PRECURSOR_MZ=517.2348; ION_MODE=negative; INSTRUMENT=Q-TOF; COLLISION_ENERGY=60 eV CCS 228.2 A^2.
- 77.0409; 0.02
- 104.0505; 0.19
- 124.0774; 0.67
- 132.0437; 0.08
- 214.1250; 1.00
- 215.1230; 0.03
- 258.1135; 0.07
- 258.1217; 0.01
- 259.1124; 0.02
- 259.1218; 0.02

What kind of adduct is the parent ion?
[2M-H]-
Give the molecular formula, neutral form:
C15H17NO3
Top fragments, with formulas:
258.1135 C15H16NO3-, 214.1250 C14H16NO-, 132.0437 C8H6NO-, 124.0774 C7H10NO-, 104.0505 C7H6N-
Enter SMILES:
O=C(O)c1cccc(CNC(=O)C2CC2C2CC2)c1
